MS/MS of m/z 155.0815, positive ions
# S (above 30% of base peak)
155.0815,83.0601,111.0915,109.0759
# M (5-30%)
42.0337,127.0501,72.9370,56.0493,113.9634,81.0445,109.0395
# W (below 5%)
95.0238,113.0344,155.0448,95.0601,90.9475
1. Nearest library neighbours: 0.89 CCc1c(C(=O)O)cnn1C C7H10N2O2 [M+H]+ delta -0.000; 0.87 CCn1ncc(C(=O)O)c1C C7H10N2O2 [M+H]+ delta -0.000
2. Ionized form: [M+H]+
3. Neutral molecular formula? C7H10N2O2
4. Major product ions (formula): 127.0501 C5H7N2O2+, 111.0915 C6H11N2+, 109.0759 C6H9N2+, 83.0601 C4H7N2+, 81.0445 C4H5N2+
5. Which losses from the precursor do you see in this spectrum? C2H4 (ethylene) to 127.0501; CO2 (carbon dioxide) to 111.0915; CH2O2 (formic acid (or H2O + CO)) to 109.0759
6. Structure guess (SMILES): CC(C)n1ccnc1C(=O)O
7. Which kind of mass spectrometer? Orbitrap ID-X, MSn scans merged into one pseudo-MS2
8. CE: merged NCE 20/30/40/60
